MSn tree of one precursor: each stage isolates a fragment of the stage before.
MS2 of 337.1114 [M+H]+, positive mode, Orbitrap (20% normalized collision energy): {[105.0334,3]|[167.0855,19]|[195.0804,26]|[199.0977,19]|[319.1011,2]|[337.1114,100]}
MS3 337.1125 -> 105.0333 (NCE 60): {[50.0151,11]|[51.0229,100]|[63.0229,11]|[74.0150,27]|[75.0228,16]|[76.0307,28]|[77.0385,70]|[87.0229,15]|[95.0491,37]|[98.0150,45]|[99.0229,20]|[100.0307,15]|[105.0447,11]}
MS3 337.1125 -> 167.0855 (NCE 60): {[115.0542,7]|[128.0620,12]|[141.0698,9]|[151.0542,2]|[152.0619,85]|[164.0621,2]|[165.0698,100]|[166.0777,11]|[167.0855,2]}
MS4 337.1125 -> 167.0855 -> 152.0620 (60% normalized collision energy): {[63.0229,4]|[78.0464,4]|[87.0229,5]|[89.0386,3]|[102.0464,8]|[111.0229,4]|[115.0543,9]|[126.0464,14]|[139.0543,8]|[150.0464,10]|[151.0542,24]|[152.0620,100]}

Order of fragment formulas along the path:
C18H17N4OS+ -(C11H12N4S)-> C7H5O+
C18H17N4OS+ -(C5H6N4OS)-> C13H11+ -(CH3)-> C12H8+
Elemental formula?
C18H16N4OS
Top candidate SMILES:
Nc1cc(N)nc(SC(C(=O)c2ccccc2)c2ccccc2)n1
